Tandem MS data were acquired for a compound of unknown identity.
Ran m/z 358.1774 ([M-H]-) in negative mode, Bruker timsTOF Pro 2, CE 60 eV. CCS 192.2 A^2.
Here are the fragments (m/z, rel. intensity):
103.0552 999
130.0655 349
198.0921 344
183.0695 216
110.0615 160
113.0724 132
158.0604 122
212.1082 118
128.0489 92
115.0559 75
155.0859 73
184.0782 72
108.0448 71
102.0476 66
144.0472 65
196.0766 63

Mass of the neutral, [M-H]- basis: 358.1774 + 1.0073 = 359.1847 Da
How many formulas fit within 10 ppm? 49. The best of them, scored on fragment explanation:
C19H25N3O4 +0.5 ppm, 100%
C20H21N7 -3.2 ppm, 92%
C13H26N7O3P +3.3 ppm, 98%
C12H22FN9O3 +4.8 ppm, 100%
C17H22FN7O -6.4 ppm, 97%
Tie-break: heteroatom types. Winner C19H25N3O4 (+0.5 ppm, RDBE 9); runner-up C12H22FN9O3 needs more element kinds.
Fragments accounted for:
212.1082 C14H14NO-, loss of C5H10N2O3
198.0921 C13H12NO-, loss of C6H12N2O3
183.0695 C12H9NO-, loss of C7H15N2O3
158.0604 C10H8NO-, loss of C9H16N2O3
130.0655 C9H8N-, loss of C10H16N2O4
115.0559 C9H7-, loss of C10H17N3O4
113.0724 C5H9N2O-, loss of C14H15NO3
110.0615 C6H8NO-, loss of C13H16N2O3
103.0552 C8H7-, loss of C11H17N3O4
Interpreted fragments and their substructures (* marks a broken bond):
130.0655 *c1cccc2c1CN(*)CC2
Record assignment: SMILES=O=C(C1CCN(C(=O)N(C)C)CC1)N1CCc2cccc(C(=O)O)c2C1; formula=C19H25N3O4
